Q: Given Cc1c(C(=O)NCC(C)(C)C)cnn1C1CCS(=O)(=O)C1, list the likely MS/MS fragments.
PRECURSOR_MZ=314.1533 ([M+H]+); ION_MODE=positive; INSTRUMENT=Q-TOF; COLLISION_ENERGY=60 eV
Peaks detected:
ABUNDANT [over 30%] at m/z 109.0400 [C5H5N2O+], 119.0166 [C4H7O2S+].
LESS ABUNDANT [5 to 30%] at m/z 83.0609 [C4H7N2+], 126.0672 [C5H8N3O+], 135.0549 [C7H7N2O+].
LOW ABUNDANCE [up to 5%] at m/z 68.0130, 84.0454, 152.0812 [C7H10N3O+].
